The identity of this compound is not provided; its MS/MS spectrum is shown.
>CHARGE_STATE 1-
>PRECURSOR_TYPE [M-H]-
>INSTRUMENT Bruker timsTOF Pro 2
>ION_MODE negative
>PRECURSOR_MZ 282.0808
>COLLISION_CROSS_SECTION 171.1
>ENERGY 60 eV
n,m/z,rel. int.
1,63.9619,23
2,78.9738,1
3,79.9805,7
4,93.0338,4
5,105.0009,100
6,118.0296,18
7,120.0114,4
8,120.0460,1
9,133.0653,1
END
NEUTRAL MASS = 283.0878
PRECURSOR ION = C13H16NO4S-
FRAGMENTS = 118.0296 C7H4NO-; 105.0009 C3H5O2S-; 93.0338 C6H5O-; 79.9805 H2NO2S-; 63.9619 O2S-
FORMULA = C13H17NO4S
RDBE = 6
GROUPS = alcohol; sulfonamide; benzene ring
SMILES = O=S(=O)(NC1c2ccccc2OCC1CO)C1CC1
